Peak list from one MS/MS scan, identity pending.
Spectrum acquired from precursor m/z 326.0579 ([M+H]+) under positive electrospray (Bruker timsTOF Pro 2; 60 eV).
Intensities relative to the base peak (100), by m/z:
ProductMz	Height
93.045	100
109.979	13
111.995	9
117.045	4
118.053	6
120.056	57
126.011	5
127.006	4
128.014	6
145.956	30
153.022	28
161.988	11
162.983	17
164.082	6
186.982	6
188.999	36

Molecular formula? C13H13Cl2N5O
Identify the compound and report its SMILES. Cc1nccc(C(=O)NCCNc2ncc(Cl)cc2Cl)n1
